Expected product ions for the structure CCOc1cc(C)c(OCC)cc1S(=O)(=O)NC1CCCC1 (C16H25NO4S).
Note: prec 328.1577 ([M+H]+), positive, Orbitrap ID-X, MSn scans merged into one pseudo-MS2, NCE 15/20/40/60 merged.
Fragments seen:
171.0110:999 151.0752:766[C9H11O2+] 199.0422:646[C9H11O3S+] 179.1066:518[C11H15O2+] 143.0160:473 243.0688:454[C11H15O4S+] 139.0388:207 91.0541:173 95.0490:155 195.1015:140 95.0854:137 115.0211:131 79.0541:130 67.0541:124[C5H7+] 123.0439:117
